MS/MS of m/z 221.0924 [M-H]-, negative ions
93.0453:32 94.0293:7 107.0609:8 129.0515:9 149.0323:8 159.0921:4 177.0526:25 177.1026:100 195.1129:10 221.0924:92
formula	C11H14N2O3
neutral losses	CO2 (carbon dioxide) to 177.1026
smiles	c1(C(=O)O)ccnc(N2CCCC2CO)c1
instrument	Orbitrap ID-X
collision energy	20% (normalized)
